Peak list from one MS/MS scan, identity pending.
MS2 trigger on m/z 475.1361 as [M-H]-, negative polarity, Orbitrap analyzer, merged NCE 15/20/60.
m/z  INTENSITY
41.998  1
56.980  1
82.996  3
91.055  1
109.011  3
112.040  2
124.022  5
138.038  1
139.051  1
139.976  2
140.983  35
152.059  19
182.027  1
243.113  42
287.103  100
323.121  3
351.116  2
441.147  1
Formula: C23H28N2O5S2
Name: Temocapril
Smiles: c1ccc(C2CN(CC(=O)O)C(=O)C(NC(CCc3ccccc3)C(=O)OCC)CS2)s1
